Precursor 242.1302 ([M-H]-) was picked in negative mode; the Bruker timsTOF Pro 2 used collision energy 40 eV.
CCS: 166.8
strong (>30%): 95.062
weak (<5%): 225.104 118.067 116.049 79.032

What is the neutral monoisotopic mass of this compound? 243.1372. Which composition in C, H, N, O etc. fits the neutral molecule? C14H17N3O. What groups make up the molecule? amide; benzene ring; pyrazole. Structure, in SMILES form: Cc1ccc(CNC(=O)c2n[nH]c(C)c2C)cc1.
